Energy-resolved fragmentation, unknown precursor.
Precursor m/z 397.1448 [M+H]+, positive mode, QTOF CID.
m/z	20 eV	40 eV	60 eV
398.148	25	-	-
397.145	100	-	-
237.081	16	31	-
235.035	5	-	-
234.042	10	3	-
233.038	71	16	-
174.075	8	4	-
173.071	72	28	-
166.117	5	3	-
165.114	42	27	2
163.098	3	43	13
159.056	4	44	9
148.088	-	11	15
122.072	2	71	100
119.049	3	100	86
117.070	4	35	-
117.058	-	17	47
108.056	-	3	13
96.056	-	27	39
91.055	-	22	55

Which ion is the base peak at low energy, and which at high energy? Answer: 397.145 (C19H21N6O2S+) and 122.072 (C6H8N3+), respectively.
- MS2 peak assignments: 237.081 C10H13N4OS+, 165.114 C8H13N4+, 163.098 C8H11N4+, 159.056 C9H7N2O+, 148.088 C8H10N3+, 122.072 C6H8N3+, 108.056 C5H6N3+, 96.056 C4H6N3+
- Formula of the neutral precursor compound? C19H20N6O2S
- What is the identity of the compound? 2-{[5-(4-methylphenyl)-1,3,4-oxadiazol-2-yl]sulfanyl}-1-[4-(pyrimidin-2-yl)piperazin-1-yl]ethan-1-one
- Structure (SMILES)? Cc1ccc(-c2nnc(SCC(=O)N3CCN(c4ncccn4)CC3)o2)cc1
